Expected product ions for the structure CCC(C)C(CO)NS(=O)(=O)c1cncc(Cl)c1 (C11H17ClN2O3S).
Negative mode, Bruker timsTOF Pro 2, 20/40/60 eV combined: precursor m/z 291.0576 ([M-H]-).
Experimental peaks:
92.0145 2
111.9969 23
127.0076 9
127.9917 37
175.9580 19
190.9692 22
289.0423 2
291.0581 100
